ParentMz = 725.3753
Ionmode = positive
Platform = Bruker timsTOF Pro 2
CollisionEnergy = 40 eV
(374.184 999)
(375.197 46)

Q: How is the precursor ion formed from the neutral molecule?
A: [2M+Na]+
Q: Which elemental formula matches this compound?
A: C21H25N3O2
Q: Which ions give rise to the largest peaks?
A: 374.184 C21H25N3NaO2+
